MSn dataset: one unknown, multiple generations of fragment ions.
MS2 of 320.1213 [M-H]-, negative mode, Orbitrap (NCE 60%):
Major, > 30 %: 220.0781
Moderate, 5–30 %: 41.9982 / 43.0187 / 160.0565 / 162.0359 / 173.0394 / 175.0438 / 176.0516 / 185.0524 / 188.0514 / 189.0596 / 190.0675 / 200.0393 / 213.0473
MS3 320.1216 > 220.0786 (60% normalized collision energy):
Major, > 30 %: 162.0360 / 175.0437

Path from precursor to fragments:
C16H16F2N3O2- -(C4H5FN2)-> C12H11FNO2-
Chemical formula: C16H17F2N3O2
2D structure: Cn1cc(NC(=O)C2(c3ccc(F)cc3F)CCOCC2)cn1
Can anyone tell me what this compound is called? 4-(2,4-difluorophenyl)-N-(1-methyl-1H-pyrazol-4-yl)oxane-4-carboxamide
